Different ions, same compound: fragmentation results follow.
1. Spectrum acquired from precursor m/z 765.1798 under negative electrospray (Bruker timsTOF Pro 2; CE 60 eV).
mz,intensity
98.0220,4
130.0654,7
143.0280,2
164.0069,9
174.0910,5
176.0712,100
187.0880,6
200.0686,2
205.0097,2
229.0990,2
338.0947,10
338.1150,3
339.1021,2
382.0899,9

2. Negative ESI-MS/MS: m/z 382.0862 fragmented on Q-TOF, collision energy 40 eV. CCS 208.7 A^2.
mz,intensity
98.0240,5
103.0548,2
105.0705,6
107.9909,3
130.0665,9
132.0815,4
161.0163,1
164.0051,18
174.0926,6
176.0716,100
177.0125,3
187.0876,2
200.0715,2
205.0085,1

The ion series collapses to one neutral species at 383.0935 from 765.1798 as [2M-H]-; 383.0935 from 382.0862 as [M-H]-.
{"formula": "C19H17N3O4S", "fragments": "from the [2M-H]- precursor, 176.0712 C10H10NO2-, 174.0910 C11H12NO-, 130.0654 C9H8N-", "smiles": "O=C(O)C1Cc2ccccc2CN1C(=O)CCc1nc(-c2ccsc2)no1"}
